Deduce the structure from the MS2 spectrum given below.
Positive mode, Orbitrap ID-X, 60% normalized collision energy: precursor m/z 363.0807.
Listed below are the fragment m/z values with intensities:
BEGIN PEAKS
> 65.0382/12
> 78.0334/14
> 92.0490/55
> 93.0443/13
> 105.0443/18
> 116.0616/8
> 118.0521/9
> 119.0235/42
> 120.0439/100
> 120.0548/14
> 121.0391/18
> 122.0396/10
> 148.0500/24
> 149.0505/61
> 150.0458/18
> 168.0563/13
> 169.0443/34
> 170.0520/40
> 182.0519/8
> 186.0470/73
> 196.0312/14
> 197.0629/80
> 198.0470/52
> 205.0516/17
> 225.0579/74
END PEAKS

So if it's [M+H]+, the molecule itself is 363.0807 - 1.0073 = 362.0734 Da.
Formula: C17H13ClF2N4O, -3.2 ppm, RDBE 12 (one of 75 candidates at 5 ppm).
Explained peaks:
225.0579 C9H7F2N4O+, loss of C8H7Cl
205.0516 C9H6FN4O+, loss of C8H8ClF
198.0470 C8H6F2N3O+, loss of C9H8ClN
197.0629 C8H7F2N4+, loss of C9H7ClO
196.0312 C8H4F2N3O+, loss of C9H10ClN
170.0520 C7H6F2N3+, loss of C10H8ClNO
148.0500 C7H6N3O+, loss of C10H8ClF2N
120.0548 C6H6N3+, loss of C11H8ClF2NO
Fragment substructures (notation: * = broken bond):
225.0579 *CN(*)C(=O)c1ccc2nnc(C(F)F)n2c1
198.0470 *C(=O)c1ccc2nnc(C(F)F)n2c1
196.0312 *C(=O)c1ccc2nnc(C(F)F)n2c1
170.0520 *c1ccc2nnc(C(F)F)n2c1
What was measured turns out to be O=C(c1ccc2nnc(C(F)F)n2c1)N1CCC1c1ccc(Cl)cc1, i.e. C17H13ClF2N4O.
